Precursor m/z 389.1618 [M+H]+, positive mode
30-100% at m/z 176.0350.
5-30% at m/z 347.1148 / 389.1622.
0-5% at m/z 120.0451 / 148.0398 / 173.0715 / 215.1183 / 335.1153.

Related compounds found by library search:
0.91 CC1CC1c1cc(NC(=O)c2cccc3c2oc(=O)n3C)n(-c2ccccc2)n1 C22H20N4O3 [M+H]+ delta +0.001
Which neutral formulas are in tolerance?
C20H25N2O4P (-1.7 ppm), C12H21FN10O2S (-2.2 ppm), C22H20N4O3 (+2.5 ppm), C20H22F2N4S (+3.1 ppm), C10H26FN8O3PS (-6.4 ppm); 116 CHNOPSFCl formulas within 10 ppm
Composition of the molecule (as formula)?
C22H20N4O3
Does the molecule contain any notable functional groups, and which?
amide, benzene ring, pyrazole
Please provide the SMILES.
Cn1c(=O)oc2c(C(=O)Nc3cc(CC4CC4)nn3-c3ccccc3)cccc21
Identified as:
N-[3-(cyclopropylmethyl)-1-phenyl-1H-pyrazol-5-yl]-3-methyl-2-oxo-2,3-dihydro-1,3-benzoxazole-7-carboxamide
MS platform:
Bruker timsTOF Pro 2
Collision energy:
40 eV
CCS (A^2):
192.7
